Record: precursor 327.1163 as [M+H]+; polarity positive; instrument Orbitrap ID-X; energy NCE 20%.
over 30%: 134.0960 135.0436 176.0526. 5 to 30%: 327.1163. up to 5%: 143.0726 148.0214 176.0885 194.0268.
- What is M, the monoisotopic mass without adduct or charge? 326.1089
- Assigned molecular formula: C18H18N2O2S
- Resolved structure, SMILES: COc1ccccc1C(=O)NC(=S)N1CCCc2ccccc21
